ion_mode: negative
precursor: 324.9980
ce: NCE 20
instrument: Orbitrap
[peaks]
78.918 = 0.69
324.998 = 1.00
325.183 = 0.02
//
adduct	[M-H]-
formula	C16H11BrN2O
fragments	78.918 Br-
diagnostic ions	78.918 = bromide
rdbe	12
smiles	O=C(Nc1cccc2ncccc12)c1ccccc1Br
name	2-bromo-N-quinolin-5-ylbenzamide
